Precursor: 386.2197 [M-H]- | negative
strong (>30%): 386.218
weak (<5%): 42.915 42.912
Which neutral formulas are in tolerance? C20H29N5O3 (-0.2 ppm), C19H37Cl2F2N (-0.4 ppm), C13H35ClN7O2P (-2.2 ppm); 23 CHNOPSFCl formulas within 5 ppm. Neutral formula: C20H29N5O3. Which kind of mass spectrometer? Orbitrap ID-X. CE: NCE 20%.
